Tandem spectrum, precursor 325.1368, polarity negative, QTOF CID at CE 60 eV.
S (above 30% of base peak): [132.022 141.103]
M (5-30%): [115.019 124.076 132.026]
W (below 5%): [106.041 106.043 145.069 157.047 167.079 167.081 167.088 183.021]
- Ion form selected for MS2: [M-H]-
- Neutral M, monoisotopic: 326.1442
- Assign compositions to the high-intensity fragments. 141.103 C7H13N2O-; 124.076 C7H10NO-; 115.019 C8H3O-
- Write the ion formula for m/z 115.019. C8H3O-
- What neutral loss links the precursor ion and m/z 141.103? C9H6F2O2
- So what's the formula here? C16H20F2N2O3
- Tentative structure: NC(=O)C1(NC(=O)Cc2ccc(OC(F)F)cc2)CCCCC1
